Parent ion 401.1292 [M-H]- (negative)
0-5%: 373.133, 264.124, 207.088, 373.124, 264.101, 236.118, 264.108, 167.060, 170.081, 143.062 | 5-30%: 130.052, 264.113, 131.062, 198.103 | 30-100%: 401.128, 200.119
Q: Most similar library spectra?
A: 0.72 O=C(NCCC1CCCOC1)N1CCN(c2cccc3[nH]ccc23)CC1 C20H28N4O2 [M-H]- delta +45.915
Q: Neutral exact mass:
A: 402.1362
Q: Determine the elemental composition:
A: C19H22N4O4S
Q: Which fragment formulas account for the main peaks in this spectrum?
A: 373.133 C18H21N4O3S-, 264.113 C16H14N3O-, 200.119 C12H14N3-, 198.103 C12H12N3-, 131.062 C8H7N2-
Q: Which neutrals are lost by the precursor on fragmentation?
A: CO (carbon monoxide) to 373.133
Q: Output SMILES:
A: CN(C)S(=O)(=O)c1cc(C(=O)N2CCCC(c3nc4ccccc4[nH]3)C2)co1
Q: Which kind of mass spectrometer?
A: Bruker timsTOF Pro 2
Q: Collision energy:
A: 20/40/60 eV combined
Q: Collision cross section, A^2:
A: 210.7
